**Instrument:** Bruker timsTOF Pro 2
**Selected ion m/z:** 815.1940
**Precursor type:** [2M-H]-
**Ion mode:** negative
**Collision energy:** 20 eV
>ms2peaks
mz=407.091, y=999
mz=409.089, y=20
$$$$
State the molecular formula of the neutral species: C21H17ClN4O3
